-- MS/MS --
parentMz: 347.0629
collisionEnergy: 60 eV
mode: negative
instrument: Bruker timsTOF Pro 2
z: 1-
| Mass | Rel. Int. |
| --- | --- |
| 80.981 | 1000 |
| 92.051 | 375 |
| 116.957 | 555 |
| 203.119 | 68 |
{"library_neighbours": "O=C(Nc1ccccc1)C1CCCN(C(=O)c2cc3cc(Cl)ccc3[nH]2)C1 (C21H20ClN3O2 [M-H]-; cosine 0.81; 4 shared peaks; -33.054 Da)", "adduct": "[M-H]-", "formula": "C17H17ClN2O2S", "fragments": "116.957 C4H2ClS-, 92.051 C6H6N-, 80.981 C4HS-", "name": "1-(5-chlorothiophene-2-carbonyl)-N-phenylpiperidine-4-carboxamide", "smiles": "O=C(Nc1ccccc1)C1CCN(C(=O)c2ccc(Cl)s2)CC1"}
